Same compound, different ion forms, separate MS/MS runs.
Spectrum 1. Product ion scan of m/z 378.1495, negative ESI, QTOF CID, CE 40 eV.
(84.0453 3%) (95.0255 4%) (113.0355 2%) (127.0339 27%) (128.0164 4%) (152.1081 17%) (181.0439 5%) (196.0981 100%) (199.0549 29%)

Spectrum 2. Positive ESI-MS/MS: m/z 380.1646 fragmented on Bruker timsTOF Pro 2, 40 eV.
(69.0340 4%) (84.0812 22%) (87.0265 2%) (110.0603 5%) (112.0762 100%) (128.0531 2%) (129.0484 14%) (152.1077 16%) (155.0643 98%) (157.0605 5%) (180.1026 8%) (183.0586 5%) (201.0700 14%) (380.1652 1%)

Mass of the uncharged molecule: 379.1568 from 378.1495 as [M-H]-; 379.1573 from 380.1646 as [M+H]+.
1. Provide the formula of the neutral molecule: C18H25N3O4S
2. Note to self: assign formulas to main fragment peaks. from the [M-H]- precursor, 199.0549 C8H11N2O2S-; 196.0981 C10H14NO3-; 181.0439 C8H9N2OS-; 152.1081 C9H14NO-; 127.0339 C5H7N2S-
3. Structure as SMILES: Cc1nc(NC(=O)C(C)OC(=O)C2CCN(C(=O)C3CC3)CC2)sc1C
